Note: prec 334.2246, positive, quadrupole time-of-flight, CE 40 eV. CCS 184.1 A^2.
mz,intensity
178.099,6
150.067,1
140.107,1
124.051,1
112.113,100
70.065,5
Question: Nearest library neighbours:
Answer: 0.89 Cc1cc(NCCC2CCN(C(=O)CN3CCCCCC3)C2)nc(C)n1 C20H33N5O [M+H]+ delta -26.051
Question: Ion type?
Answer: [M+H]+
Question: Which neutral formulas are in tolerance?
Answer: C14H28FN5O3 (-0.9 ppm), C17H27N5O2 (+2.5 ppm), C17H35NOS2 (+4.0 ppm), C12H28ClN9 (+5.1 ppm); 13 CHNOPSFCl formulas within 10 ppm
Question: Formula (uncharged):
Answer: C17H27N5O2
Question: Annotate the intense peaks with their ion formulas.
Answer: 178.099 C9H12N3O+, 112.113 C7H14N+, 70.065 C4H8N+
Question: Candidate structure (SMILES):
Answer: c1c[nH]c(=O)c(N2CCCC(NC(=O)CN3CCC(C)CC3)C2)n1
